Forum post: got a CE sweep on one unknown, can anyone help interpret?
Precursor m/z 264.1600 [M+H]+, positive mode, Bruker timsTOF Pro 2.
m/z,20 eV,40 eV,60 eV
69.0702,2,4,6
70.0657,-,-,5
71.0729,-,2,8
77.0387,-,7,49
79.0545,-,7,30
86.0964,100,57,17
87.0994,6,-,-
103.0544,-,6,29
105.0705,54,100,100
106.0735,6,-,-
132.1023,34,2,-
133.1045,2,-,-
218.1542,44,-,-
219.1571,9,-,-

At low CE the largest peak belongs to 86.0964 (C5H12N+); by high CE, 105.0705 (C8H9+) is largest.
Q: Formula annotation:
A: C15H21NO3
Q: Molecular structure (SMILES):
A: Cc1ccccc1CC(=O)NC(C(=O)O)C(C)(C)C
Q: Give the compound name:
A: (2S)-3,3-dimethyl-2-[2-(2-methylphenyl)acetamido]butanoic acid
